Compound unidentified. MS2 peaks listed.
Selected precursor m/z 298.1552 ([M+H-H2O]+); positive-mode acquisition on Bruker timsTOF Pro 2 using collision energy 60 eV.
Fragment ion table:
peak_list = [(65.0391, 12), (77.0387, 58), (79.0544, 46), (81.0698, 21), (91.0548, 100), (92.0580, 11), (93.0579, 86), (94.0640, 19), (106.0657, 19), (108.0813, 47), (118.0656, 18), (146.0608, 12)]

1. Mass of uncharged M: 315.1583
2. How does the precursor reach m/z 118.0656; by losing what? C9H12N2O2
3. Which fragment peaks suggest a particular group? 77.0387 = phenyl
4. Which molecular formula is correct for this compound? C17H21N3O3
5. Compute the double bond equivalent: 9
6. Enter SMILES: Cc1ccc(NC(=O)Cc2noc(CC3(O)CCCC3)n2)cc1
